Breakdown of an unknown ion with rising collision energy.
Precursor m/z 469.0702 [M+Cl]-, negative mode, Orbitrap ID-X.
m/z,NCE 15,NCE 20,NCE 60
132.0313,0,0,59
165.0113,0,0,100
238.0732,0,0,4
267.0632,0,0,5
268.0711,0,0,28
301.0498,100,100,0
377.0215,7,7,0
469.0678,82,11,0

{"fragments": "132.0313 C5H2N5-", "formula": "C17H18N6O6S", "smiles": "Nc1nc(SCc2ccc([N+](=O)[O-])cc2)c2ncn(C3OC(CO)C(O)C3O)c2n1", "name": "NBTGR"}
